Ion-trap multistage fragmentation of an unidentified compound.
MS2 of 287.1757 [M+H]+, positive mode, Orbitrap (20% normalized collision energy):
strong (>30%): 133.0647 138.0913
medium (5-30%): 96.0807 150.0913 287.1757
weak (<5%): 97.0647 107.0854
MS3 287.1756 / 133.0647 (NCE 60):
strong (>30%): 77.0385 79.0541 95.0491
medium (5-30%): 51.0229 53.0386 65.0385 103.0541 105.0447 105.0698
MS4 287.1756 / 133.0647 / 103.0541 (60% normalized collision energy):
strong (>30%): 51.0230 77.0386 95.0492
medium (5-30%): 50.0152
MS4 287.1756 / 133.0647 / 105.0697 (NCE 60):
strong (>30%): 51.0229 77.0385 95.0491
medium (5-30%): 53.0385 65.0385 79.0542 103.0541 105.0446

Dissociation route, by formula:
C17H23N2O2+, minus C8H14N2O gives C9H9O+, minus CH2O gives C8H7+
C17H23N2O2+, minus C8H14N2O gives C9H9O+, minus CO gives C8H9+
1. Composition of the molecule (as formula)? C17H22N2O2
2. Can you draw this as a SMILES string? CCC(NC(=O)c1ccc(C)cc1C)c1c(C)noc1C
